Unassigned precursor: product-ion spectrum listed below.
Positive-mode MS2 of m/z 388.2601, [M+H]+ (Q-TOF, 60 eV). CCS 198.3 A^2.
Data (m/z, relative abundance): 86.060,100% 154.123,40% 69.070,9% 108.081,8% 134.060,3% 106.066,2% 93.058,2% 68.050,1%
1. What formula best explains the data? C22H33N3O3
2. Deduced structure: Cc1ccc(NC(=O)C2COCCN2CC2CCC2)cc1C(=O)N(C)C(C)C
